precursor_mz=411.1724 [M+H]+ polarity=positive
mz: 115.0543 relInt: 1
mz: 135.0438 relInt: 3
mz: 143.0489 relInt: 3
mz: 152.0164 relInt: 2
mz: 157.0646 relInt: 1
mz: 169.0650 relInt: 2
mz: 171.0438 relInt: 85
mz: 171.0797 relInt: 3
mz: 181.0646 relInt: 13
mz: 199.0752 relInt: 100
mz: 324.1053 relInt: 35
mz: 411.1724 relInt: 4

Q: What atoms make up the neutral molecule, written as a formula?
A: C23H26N2O3S
Q: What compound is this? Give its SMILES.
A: CCOc1ccc2ccccc2c1C(=O)NCC(c1cccs1)N1CCOCC1
Q: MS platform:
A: Orbitrap ID-X
Q: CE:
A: merged NCE 15/20/30/60
